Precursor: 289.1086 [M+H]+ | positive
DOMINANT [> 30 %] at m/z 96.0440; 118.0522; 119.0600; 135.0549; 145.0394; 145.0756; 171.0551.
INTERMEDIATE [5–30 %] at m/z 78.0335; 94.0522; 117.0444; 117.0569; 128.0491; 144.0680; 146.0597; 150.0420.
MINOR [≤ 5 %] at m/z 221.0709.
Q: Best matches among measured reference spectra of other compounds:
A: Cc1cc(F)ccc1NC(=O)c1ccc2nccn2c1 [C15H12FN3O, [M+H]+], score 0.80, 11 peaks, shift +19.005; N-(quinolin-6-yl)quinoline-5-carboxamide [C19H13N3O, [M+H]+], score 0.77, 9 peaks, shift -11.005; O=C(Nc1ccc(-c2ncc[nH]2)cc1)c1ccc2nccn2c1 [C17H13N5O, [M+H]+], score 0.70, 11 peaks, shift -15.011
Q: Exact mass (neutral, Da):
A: 288.1011
Q: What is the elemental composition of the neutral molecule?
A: C17H12N4O
Q: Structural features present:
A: amide; benzene ring; pyridine; imidazole
Q: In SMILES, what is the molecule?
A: O=C(Nc1cnc2ccccc2c1)c1ccc2nccn2c1
Q: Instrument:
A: Orbitrap ID-X
Q: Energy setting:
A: 60% (normalized)
